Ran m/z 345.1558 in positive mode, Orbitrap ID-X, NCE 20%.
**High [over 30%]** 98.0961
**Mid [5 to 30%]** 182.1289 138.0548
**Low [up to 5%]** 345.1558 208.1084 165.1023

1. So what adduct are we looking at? [M+H]+
2. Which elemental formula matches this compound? C17H20N4O4
3. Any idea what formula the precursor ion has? C17H21N4O4+
4. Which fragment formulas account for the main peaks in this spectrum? 182.1289 C9H16N3O+, 165.1023 C9H13N2O+, 138.0548 C7H8NO2+, 98.0961 C6H12N+
5. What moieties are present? urea, benzene ring
6. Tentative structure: Cc1noc(C2(NC(=O)Nc3ccc4c(c3)OCO4)CCCCC2)n1
